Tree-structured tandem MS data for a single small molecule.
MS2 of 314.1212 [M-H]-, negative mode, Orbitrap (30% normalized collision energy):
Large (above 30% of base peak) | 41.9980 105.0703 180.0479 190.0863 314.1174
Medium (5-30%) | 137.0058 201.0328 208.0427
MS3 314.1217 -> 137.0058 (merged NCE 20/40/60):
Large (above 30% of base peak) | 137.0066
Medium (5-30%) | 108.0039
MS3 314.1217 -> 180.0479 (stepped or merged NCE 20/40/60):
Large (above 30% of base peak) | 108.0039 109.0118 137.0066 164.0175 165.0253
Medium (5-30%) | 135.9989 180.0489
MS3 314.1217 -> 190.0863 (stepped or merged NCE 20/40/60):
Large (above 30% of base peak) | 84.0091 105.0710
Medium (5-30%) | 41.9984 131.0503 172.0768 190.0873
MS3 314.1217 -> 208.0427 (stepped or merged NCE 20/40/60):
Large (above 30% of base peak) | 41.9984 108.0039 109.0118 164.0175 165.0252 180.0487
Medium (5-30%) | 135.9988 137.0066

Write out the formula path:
C18H20NO2S- -(C11H15NO)-> C7H5OS-
C18H20NO2S- -(C9H10O)-> C9H10NOS-
C18H20NO2S- -(C7H8S)-> C11H12NO2-
C18H20NO2S- -(C8H10)-> C10H10NO2S-
formula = C18H21NO2S
smiles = CSc1ccc(C(O)CNC(=O)Cc2cccc(C)c2)cc1
